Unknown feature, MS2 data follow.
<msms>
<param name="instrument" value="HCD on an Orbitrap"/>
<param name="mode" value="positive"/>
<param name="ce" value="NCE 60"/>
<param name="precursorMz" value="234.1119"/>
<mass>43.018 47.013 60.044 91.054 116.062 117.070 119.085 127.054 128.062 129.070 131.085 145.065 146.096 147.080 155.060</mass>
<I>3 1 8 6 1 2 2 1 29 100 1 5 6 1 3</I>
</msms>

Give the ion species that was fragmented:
[M+H]+
MolecularFormula:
C13H15NO3
Compound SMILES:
CC(=O)NC1(C(=O)O)CCCc2ccccc21
